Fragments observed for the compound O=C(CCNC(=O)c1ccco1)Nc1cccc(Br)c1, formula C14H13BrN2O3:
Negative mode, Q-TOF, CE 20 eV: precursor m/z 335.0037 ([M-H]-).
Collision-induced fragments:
mass=335.0046;height=100 C14H12BrN2O3-
mass=223.9721;height=50 C9H7BrNO-
mass=169.9609;height=43 C6H5BrN-
mass=110.0246;height=7 C5H4NO2-
mass=266.9778;height=5 C10H8BrN2O2-
mass=211.9721;height=5 C8H7BrNO-
Collision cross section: 168.5
